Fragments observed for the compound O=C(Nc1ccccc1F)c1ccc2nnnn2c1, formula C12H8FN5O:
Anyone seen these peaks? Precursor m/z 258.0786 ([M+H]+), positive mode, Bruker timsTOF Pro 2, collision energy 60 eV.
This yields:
strong (>30%): 101.0387 128.0495 148.0569 77.0385 [C6H5+] 83.0293
medium (5-30%): 92.0354 133.0430 75.0219 [C6H3+] 102.0343 [C7H4N+] 95.0315 146.0399 121.0443 138.0323 149.0556 161.0612 74.0157
Ion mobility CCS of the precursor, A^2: 159.2
